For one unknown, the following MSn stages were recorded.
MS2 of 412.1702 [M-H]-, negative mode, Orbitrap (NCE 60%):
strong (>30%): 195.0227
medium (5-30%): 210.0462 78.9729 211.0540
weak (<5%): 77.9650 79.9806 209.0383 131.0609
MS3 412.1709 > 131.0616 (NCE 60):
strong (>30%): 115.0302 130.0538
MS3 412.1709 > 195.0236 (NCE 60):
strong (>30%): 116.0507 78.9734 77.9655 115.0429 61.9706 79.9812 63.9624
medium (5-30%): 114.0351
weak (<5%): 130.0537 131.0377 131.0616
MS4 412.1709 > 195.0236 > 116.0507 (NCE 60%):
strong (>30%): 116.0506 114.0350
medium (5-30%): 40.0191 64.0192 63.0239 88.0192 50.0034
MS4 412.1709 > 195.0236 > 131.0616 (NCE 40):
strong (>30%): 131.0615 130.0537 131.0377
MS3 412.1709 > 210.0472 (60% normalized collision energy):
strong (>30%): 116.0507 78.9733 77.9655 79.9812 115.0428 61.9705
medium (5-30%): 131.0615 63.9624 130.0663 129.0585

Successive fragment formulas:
C22H26N3O3S- -(C14H19NO)-> C8H7N2O2S- -(HNO2S)-> C8H6N-
FORMULA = C22H27N3O3S
SMILES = Cc1cc(C)c2c(c1)N(CC(=O)N1c3ccc(S(N)(=O)=O)cc3CC1C)CCC2
